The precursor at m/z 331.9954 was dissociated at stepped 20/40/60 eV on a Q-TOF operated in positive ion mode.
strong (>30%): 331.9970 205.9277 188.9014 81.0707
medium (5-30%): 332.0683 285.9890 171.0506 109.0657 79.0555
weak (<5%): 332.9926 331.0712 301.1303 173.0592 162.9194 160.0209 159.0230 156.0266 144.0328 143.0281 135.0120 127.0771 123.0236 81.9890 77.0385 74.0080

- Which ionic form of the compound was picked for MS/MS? [M+H]+
- Neutral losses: CH2O2 (formic acid (or H2O + CO)) to 285.9890
- what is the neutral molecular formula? C12H14BrNO3S
- Candidate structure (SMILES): O=C(NC1CCC(C(=O)O)CC1)c1sccc1Br
- Best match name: 4-(3-bromothiophene-2-amido)cyclohexane-1-carboxylic acid
